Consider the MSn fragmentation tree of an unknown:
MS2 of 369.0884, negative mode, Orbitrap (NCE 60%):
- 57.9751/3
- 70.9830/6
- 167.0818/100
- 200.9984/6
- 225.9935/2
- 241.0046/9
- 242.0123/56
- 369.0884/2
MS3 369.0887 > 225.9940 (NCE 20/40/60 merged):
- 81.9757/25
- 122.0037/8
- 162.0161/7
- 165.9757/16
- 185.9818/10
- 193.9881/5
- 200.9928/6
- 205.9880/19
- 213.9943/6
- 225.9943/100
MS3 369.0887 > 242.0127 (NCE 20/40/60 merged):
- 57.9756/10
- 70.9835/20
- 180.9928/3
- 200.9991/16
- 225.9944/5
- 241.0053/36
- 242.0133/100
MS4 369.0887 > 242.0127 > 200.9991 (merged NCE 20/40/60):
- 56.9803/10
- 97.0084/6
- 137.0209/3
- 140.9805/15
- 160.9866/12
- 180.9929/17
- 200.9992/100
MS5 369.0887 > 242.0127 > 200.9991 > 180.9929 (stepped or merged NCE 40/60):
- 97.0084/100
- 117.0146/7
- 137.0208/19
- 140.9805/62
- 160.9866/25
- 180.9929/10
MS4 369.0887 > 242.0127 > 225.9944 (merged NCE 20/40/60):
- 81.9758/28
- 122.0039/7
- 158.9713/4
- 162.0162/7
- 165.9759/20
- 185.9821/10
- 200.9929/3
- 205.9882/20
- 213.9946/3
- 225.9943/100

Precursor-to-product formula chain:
C17H16F3N2O2S- -(C7H13NO2)-> C10H3F3NS-
C17H16F3N2O2S- -(C7H11O2)-> C10H5F3N2S- -(CHN2)-> C9H4F3S- -(FH)-> C9H3F2S-
C17H16F3N2O2S- -(C7H11O2)-> C10H5F3N2S- -(H2N)-> C10H3F3NS-
1. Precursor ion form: [M-H]-
2. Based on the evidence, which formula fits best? C17H17F3N2O2S
3. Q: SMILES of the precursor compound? CC1(C(=O)Nc2nc(-c3cccc(C(F)(F)F)c3)cs2)CCOCC1
